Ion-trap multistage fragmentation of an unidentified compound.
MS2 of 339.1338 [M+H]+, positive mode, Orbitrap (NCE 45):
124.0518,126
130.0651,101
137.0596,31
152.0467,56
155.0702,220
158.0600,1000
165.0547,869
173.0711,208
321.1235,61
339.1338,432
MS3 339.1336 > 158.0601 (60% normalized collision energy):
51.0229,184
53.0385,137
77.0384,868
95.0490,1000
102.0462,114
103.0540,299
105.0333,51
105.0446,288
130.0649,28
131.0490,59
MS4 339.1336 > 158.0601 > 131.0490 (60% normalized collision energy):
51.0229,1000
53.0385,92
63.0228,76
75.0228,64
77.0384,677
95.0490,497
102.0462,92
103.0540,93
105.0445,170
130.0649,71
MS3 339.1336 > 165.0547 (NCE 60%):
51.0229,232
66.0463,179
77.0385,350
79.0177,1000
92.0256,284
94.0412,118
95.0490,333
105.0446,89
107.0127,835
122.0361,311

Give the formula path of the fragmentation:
C19H19N2O4+ -(C9H11NO3)-> C10H8NO+ -(CHN)-> C9H7O+
C19H19N2O4+ -(C10H10N2O)-> C9H9O3+
formula: C19H18N2O4
smiles: c1cc(CNC(=O)c2cc(OC)cc(OC)c2)cnc1-c1ccoc1
